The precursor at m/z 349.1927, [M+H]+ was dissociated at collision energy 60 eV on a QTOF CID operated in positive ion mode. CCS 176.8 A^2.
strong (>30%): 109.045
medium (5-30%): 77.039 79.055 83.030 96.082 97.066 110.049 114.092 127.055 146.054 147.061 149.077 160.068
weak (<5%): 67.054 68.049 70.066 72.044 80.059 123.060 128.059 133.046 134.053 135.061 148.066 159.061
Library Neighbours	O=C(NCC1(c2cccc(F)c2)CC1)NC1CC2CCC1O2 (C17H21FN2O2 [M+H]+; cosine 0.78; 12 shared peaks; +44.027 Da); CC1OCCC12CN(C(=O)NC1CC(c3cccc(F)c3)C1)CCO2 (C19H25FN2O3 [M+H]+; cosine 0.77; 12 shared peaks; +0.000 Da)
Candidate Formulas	C19H25FN2O3 (+1.4 ppm), C16H26F2N2O4 (-1.8 ppm), C22H24N2O2 (+4.7 ppm), C12H28N8S2 (-6.9 ppm), C17H25ClN6 (+7.2 ppm); 40 CHNOPSFCl formulas within 10 ppm
Formula	C19H25FN2O3
Fragments	147.061 C10H8F+, 114.092 C6H12NO+, 109.045 C7H6F+, 97.066 C6H9O+, 79.055 C6H7+
Groups	urea, benzene ring, aryl fluoride
Smiles	O=C(NC1CC2CCC1O2)NC1(Cc2ccc(F)cc2)CCOCC1
